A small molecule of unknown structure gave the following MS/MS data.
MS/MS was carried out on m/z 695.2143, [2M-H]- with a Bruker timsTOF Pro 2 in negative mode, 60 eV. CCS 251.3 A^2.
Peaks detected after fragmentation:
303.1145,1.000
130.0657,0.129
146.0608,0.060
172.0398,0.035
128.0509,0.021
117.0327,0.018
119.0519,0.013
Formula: C20H16N2O4
Smiles: O=C(Cc1c[nH]c2ccccc12)NCc1c(C(=O)O)oc2ccccc12
